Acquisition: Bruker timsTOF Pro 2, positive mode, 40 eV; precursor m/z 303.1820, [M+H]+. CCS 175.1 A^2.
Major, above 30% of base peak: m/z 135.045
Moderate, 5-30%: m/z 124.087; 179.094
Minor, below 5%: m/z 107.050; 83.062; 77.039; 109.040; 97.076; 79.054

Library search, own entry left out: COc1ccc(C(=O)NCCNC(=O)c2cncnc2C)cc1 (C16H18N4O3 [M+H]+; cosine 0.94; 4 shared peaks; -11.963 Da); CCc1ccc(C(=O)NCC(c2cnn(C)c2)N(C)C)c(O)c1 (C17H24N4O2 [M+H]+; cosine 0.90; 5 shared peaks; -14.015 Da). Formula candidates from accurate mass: C16H22N4O2 (+1.5 ppm), C15H27ClN2O2 (-4.6 ppm), C11H22F4N4O (+5.8 ppm), C9H19FN10O (+6.6 ppm), C14H21F3N4 (+9.6 ppm); 16 CHNOPSFCl formulas within 10 ppm. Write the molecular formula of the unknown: C16H22N4O2. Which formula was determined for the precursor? C16H23N4O2+. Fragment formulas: 179.094 C8H11N4O+, 135.045 C8H7O2+, 124.087 C6H10N3+. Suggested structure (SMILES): O=C(NCC(c1cnn(C)c1)N(C)C)c1ccc(C)cc1O.
